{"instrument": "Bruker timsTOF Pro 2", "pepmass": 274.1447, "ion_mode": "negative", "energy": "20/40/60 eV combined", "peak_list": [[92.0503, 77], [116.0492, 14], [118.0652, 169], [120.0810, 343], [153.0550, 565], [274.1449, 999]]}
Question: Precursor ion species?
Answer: [M-H]-
Question: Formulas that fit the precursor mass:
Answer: C16H21NO3 (-0.6 ppm), C11H22ClN5O (+2.5 ppm), C9H21N7OS (-3.1 ppm), C9H18FN7O2 (+5.0 ppm); 11 CHNOPSFCl formulas within 10 ppm
Question: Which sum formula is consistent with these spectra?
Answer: C16H21NO3
Question: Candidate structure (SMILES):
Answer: c1ccccc1N(CC)C(=O)C1CCC(C(=O)O)CC1
